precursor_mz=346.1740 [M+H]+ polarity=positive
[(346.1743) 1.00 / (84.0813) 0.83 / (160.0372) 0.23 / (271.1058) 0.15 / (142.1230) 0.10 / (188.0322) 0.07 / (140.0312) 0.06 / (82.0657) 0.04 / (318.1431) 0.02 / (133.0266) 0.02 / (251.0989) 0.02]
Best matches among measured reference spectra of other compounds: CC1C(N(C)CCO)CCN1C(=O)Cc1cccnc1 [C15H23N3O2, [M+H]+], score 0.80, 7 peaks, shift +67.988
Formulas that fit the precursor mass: C16H22F3N3O2 (+0.9 ppm), C13H23F4N3O3 (-2.4 ppm), C9H19F4N9O (+5.4 ppm), C15H28N3O2PS (+7.9 ppm), C14H21F6N3 (+8.0 ppm); 46 CHNOPSFCl formulas within 10 ppm
Assigned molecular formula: C16H22F3N3O2
Interpreted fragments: 271.1058 C13H14F3N2O+; 160.0372 C7H5F3N+; 84.0813 C5H10N+
What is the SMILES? CC1C(N(C)CCO)CCN1C(=O)Cc1cnccc1C(F)(F)F
MS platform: Bruker timsTOF Pro 2
Which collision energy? 20/40/60 eV combined
CCS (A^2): 182.2
